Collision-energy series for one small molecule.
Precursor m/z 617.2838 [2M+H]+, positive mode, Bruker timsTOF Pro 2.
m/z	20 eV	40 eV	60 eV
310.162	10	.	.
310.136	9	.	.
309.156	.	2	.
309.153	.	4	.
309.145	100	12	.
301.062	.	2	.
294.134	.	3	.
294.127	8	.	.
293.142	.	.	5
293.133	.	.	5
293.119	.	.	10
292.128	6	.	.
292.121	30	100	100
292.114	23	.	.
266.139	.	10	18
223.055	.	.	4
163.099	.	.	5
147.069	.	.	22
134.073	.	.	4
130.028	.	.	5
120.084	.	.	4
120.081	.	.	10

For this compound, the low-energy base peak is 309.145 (C16H17N6O+) and the high-energy base peak is 292.121 (C16H14N5O+).
Which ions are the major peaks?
309.145 C16H17N6O+, 292.121 C16H14N5O+, 266.139 C15H16N5+
Deduce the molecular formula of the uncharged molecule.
C16H16N6O
Putative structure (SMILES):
N#Cc1nccnc1N1CCN(c2ccc(C(N)=O)cc2)CC1
